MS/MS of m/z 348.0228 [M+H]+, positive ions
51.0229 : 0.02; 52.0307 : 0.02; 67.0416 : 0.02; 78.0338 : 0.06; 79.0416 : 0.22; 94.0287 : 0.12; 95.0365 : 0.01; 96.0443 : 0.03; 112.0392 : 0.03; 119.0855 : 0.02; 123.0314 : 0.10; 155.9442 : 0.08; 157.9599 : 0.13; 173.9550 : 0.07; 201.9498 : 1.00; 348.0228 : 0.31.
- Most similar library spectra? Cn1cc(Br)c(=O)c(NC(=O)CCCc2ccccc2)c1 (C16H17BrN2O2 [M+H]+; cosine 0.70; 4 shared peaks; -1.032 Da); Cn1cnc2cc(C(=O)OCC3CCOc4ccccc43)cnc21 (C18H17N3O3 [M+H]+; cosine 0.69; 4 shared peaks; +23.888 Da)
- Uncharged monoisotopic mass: 347.0157
- Give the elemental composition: C16H14BrNO3
- Ion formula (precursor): C16H15BrNO3+
- Main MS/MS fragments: 201.9498 C6H5BrNO2+; 157.9599 C5H5BrN+; 123.0314 C6H5NO2+; 94.0287 C5H4NO+; 79.0416 C5H5N+
- What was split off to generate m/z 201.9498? C10H10O
- Top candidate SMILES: Cc1ccc(C(=O)C(C)OC(=O)c2ccc(Br)cn2)cc1
- Instrument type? Orbitrap ID-X, MSn scans merged into one pseudo-MS2
- CE: merged NCE 20/30/40/60
